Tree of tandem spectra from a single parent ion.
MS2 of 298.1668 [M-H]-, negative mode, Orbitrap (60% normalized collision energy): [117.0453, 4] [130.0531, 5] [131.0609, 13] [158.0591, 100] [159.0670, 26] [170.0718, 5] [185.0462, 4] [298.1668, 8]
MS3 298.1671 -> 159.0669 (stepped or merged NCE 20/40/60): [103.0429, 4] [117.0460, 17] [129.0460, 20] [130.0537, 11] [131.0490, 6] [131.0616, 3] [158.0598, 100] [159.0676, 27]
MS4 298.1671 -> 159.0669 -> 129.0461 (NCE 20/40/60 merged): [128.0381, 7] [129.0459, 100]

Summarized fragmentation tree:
C16H20N5O- -(C8H13NO)-> C8H7N4- -(H2N2)-> C8H5N2-
FORMULA	C16H21N5O
SMILES	O=C(CCC1CCNCC1)Nc1ccc(-c2ncn[nH]2)cc1
